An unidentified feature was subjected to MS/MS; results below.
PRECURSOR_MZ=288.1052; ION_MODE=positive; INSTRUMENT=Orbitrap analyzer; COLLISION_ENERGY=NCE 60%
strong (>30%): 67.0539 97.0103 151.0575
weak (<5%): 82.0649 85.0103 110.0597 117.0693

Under [M+H-H2O]+, neutral M equals 288.1052 + 17.0033 = 305.1085 Da.
Elemental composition C16H19NO3S (-0.2 ppm, RDBE 8), picked from 21 formulas within 5 ppm.
Annotated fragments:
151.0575 C9H11S+, loss of C7H7NO2
97.0103 C5H5S+, loss of C11H13NO2
85.0103 C4H5S+, loss of C12H13NO2
67.0539 C5H7+, loss of C11H11NO2S
Conclusion: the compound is O=C(NCC(O)c1ccoc1)C1(c2cccs2)CCCC1, formula C16H19NO3S.
